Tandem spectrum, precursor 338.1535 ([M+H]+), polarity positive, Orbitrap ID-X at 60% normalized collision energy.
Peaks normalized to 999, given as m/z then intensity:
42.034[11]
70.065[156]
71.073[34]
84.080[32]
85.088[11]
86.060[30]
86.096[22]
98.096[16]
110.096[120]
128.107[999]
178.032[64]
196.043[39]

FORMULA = C16H23N3O3S
SMILES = CC1CN(CC(=O)Nc2sc3c(c2C(N)=O)CCC3)CC(C)O1
